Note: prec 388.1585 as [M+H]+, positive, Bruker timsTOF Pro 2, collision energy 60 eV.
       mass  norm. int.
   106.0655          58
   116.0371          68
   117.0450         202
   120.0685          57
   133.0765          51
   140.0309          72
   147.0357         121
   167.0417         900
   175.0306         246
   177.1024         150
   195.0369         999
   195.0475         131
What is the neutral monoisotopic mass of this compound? 387.1507. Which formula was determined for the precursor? C19H20F2N5O2+. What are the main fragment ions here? 195.0369 C9H5F2N2O+, 177.1024 C10H13N2O+, 175.0306 C9H4FN2O+, 167.0417 C8H5F2N2+, 147.0357 C8H4FN2+, 133.0765 C8H9N2+, 117.0450 C7H5N2+. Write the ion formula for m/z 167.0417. C8H5F2N2+. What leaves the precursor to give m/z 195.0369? C10H15N3O. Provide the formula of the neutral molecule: C19H19F2N5O2. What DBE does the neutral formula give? 12. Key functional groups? amide; aniline nitrogen; benzene ring; pyridine; morpholine; imidazole. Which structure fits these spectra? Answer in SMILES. O=C(NCc1cccc(N2CCOCC2)n1)c1ccc2[nH]c(C(F)F)nc2c1.
